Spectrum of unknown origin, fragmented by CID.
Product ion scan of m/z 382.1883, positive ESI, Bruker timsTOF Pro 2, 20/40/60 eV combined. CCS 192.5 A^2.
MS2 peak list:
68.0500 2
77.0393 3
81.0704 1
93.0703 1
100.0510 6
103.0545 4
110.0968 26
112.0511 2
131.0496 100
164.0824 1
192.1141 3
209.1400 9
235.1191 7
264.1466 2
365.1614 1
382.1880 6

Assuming [M+H]+, what neutral mass results? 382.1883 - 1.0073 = 381.1810 Da.
formula_candidates=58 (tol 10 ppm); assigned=C20H23N5O3; error=+2.5 ppm; rdbe=12
Fragment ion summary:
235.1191 C11H15N4O2+, loss of C9H9NO
209.1400 C10H17N4O+, loss of C10H7NO2
131.0496 C9H7O+, loss of C11H17N5O2
110.0968 C7H12N+, loss of C13H12N4O3
100.0510 C3H6N3O+, loss of C17H18N2O2
Proposed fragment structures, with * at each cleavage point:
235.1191 *C(=O)N1CCC(C2CC2)C1c1n[nH]c(=O)n1C
209.1400 *N1CCC(C2CC2)C1c1n[nH]c(=O)n1C
131.0496 *Cc1cc2ccccc2o1
110.0968 *C1C(C2CC2)CCN1*
Our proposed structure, Cn1c(C2C(C3CC3)CCN2C(=O)NCc2cc3ccccc3o2)n[nH]c1=O, matches the formula C20H23N5O3.
